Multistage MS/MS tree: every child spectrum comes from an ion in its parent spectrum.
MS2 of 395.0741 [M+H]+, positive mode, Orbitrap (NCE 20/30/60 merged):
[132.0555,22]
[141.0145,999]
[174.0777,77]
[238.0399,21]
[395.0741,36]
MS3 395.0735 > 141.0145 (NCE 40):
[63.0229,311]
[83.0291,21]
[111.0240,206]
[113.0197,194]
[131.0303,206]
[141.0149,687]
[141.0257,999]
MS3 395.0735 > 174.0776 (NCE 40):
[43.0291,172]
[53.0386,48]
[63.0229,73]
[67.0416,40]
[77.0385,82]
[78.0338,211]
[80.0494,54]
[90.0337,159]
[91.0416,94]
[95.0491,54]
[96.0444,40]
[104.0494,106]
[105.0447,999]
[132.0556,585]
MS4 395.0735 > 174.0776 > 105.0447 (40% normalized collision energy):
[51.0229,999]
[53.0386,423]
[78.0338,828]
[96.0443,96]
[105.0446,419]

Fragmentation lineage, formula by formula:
C15H13F2N6O3S+ -(C8H10N6O2S)-> C7H3F2O+
C15H13F2N6O3S+ -(C7H5F2NO3S)-> C8H8N5+
{"formula": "C15H12F2N6O3S", "class": "Benzene and substituted derivatives / Benzenesulfonamides", "smiles": "Nc1nc(Nc2ccc(S(N)(=O)=O)cc2)nn1C(=O)c1c(F)cccc1F"}
